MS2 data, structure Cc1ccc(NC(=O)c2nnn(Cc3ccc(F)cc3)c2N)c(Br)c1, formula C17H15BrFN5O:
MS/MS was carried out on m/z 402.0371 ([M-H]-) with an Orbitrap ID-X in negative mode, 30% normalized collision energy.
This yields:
223.9718 26
222.9878 3
191.0738 100
189.0469 47
183.9767 11
163.0678 5
149.0519 55
78.9186 79
70.0408 11
68.0250 4
65.9982 13
40.0189 4
